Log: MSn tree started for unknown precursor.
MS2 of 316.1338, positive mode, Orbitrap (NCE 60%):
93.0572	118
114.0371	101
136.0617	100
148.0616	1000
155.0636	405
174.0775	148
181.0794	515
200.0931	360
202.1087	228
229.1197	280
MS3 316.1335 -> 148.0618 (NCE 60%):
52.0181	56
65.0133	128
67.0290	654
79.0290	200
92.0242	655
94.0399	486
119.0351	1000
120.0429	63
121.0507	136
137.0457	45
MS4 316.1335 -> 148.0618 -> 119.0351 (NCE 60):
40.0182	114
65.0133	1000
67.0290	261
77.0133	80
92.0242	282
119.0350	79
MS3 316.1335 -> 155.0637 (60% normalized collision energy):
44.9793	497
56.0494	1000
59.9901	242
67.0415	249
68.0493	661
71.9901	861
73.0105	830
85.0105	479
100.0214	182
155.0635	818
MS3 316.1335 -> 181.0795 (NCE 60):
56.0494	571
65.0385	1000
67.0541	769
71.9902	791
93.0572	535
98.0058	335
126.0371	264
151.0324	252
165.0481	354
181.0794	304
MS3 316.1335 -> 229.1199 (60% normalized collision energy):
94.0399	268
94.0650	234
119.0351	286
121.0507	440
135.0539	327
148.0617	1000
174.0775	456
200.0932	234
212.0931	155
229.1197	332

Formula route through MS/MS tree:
C14H18N7S+ -(C8H12N2S)-> C6H6N5+ -(CH3N)-> C5H3N4+
C14H18N7S+ -(C7H7N5)-> C7H11N2S+
C14H18N7S+ -(C5H5N5)-> C9H13N2S+
Ion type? [M+H]+. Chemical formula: C14H17N7S. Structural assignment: CCc1nnc(C2CCN(c3ncnc4nc[nH]c34)CC2)s1. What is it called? 6-[4-(5-ethyl-1,3,4-thiadiazol-2-yl)piperidin-1-yl]-9H-purine.
